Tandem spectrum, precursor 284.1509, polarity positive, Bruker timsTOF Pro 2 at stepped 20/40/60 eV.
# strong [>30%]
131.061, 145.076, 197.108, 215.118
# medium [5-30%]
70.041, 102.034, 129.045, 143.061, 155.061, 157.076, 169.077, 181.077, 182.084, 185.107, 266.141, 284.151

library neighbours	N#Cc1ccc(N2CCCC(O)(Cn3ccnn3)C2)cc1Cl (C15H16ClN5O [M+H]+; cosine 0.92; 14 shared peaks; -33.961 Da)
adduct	[M+H]+
candidate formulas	C15H17N5O (+1.1 ppm), C13H22N3O2P (-4.7 ppm), C14H21NO5 (+5.8 ppm), C11H25NO5S (-6.1 ppm), C9H19F2N5O3 (-7.0 ppm); 17 CHNOPSFCl formulas within 10 ppm
formula	C15H17N5O
smiles	N#Cc1ccc(N2CCCC(O)(Cn3ccnn3)C2)cc1
